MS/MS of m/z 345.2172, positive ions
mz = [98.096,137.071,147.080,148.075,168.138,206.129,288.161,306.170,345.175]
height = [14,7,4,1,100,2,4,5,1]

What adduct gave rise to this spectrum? [M+H]+
So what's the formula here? C20H28N2O3
Determine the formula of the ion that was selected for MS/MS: C20H29N2O3+
Chemical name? 4-[(1-BUTANOYLPIPERIDIN-3-YL)METHOXY]-N-CYCLOPROPYLBENZAMIDE
Connectivity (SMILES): N1(C(=O)CCC)CCCC(COc2ccc(C(=O)NC3CC3)cc2)C1
Instrument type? Orbitrap ID-X
Collision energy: NCE 30%
